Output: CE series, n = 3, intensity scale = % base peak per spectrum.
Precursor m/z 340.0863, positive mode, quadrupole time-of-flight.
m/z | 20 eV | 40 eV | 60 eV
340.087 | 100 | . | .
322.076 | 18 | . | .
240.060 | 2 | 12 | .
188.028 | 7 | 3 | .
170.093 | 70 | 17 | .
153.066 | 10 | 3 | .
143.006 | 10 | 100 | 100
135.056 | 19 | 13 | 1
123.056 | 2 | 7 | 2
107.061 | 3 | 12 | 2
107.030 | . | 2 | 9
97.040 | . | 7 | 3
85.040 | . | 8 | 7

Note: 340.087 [C15H16ClFN3O3+] is the top peak at low CE, replaced by 143.006 [C7H5ClF+] once the energy is high.
ADDUCT: [M+H]+
FRAGMENTS: 322.076 C15H14ClFN3O2+; 240.060 C12H12ClFNO+; 153.066 C7H9N2O2+; 143.006 C7H5ClF+; 135.056 C7H7N2O+; 107.061 C6H7N2+
FORMULA: C15H15ClFN3O3
SMILES: O=C(Cc1ccc(F)c(Cl)c1)NC1COCC1Oc1cn[nH]c1
